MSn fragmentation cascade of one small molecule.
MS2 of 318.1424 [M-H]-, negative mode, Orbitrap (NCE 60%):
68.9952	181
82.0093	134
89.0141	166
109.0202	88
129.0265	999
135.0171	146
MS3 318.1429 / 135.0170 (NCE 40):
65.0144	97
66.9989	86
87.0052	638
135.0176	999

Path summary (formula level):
C14H19F3N3O2-, minus C10H17NO2 gives C4H2F3N2-
FORMULA	C14H20F3N3O2
SMILES	C1C(NC(=O)Cn2ccc(C(F)(F)F)n2)C(C)(C)OC1(C)C
